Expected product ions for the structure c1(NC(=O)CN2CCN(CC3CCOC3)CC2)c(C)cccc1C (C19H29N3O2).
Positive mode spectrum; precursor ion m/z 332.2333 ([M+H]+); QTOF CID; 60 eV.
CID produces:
peak_list <- data.frame(x = c(70.066, 82.066, 83.049, 83.061, 84.081, 96.082, 97.077, 98.084, 110.097, 111.092, 113.108, 124.101, 134.097, 153.139, 168.126, 183.150),
  intensity = c(45, 4, 5, 17, 2, 3, 30, 100, 3, 9, 13, 3, 3, 6, 5, 5))
CCS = 184.4
